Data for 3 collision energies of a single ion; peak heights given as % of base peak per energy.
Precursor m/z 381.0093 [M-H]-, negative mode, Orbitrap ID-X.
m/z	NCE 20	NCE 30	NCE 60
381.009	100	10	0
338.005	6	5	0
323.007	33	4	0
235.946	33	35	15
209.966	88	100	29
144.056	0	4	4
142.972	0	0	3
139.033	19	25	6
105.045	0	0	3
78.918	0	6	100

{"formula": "C16H11BrN6O", "smiles": "O=C(Nc1n[nH]c2cc(Br)ccc12)c1cc(-c2cccnc2)n[nH]1"}
